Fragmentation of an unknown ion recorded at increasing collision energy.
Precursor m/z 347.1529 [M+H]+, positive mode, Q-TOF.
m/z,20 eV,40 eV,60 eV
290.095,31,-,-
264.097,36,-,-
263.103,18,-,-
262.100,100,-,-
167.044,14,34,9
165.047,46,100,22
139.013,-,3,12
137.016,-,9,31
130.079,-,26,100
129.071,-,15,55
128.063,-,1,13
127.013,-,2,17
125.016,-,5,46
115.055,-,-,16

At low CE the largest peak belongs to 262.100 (C15H17ClNO+); by high CE, 130.079 (C10H10+) is largest.
1. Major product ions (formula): 290.095 C16H17ClNO2+; 262.100 C15H17ClNO+; 165.047 C10H10Cl+; 137.016 C8H6Cl+; 130.079 C10H10+; 129.071 C10H9+; 128.063 C10H8+; 125.016 C7H6Cl+
2. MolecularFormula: C19H23ClN2O2
3. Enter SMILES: O=C(NC1CC1)C1CCCN1C(=O)C1(c2cccc(Cl)c2)CCC1
4. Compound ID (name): 1-[1-(3-chlorophenyl)cyclobutanecarbonyl]-N-cyclopropylpyrrolidine-2-carboxamide
